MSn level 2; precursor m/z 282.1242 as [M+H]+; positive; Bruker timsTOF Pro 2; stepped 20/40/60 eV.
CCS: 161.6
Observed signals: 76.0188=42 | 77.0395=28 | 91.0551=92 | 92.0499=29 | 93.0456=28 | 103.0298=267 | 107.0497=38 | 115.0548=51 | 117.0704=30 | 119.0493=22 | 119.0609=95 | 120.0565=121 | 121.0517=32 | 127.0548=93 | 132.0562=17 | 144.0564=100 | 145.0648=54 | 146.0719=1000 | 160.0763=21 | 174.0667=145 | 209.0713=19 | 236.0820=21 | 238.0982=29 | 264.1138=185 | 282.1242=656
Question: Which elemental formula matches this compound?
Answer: C16H15N3O2
Question: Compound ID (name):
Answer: 6-[2-(3-hydroxyphenyl)morpholin-4-yl]pyridine-2-carbonitrile
Question: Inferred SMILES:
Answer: N#Cc1cccc(N2CCOC(c3cccc(O)c3)C2)n1
